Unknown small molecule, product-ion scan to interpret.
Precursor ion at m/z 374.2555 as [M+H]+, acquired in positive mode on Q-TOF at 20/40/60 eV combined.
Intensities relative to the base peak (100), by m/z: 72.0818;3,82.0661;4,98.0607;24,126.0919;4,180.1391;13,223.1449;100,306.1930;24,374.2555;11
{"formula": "C20H31N5O2", "rdbe": "8", "smiles": "CC(C1CC1)n1cc(NC(=O)N2CCC(CC(=O)N3CCCC3)CC2)cn1"}
